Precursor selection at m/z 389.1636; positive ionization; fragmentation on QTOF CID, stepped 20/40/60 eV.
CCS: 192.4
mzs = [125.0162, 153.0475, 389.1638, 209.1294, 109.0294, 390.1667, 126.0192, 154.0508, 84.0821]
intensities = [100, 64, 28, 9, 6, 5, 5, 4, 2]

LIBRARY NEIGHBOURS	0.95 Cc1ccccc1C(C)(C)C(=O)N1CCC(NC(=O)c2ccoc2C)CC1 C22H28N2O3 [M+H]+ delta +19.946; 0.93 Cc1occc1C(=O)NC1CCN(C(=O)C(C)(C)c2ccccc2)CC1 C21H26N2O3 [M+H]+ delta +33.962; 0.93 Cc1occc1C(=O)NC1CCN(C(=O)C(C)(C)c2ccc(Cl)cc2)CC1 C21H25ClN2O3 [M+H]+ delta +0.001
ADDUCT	[M+H]+
NEUTRAL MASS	388.1554
FORMULA	C21H25ClN2O3
PRECURSOR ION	C21H26ClN2O3+
FRAGMENTS	153.0475 C9H10Cl+, 125.0162 C7H6Cl+, 109.0294 C6H5O2+
DIAGNOSTIC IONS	125.0162 = chlorobenzyl, 84.0821 = tetrahydropyridinium (piperidine type)
SMILES	C1CN(C(=O)C(C)(C)c2ccccc2Cl)CCC1NC(=O)c1ccoc1C
